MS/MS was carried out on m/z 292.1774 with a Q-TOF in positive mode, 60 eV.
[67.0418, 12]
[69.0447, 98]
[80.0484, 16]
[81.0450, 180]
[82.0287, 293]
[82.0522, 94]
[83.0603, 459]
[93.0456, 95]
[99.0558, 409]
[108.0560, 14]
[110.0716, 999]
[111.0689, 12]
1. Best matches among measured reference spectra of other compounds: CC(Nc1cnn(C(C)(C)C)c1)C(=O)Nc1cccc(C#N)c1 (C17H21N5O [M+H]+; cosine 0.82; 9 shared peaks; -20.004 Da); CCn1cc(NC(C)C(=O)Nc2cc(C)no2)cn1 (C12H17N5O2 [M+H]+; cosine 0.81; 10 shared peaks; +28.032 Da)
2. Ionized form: [M+H]+
3. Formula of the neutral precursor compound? C14H21N5O2
4. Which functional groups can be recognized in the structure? amide, pyrazole
5. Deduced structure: Cc1cc(NC(=O)C(C)Nc2cnn(C(C)(C)C)c2)on1
6. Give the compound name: 2-[(1-tert-butyl-1H-pyrazol-4-yl)amino]-N-(3-methyl-1,2-oxazol-5-yl)propanamide
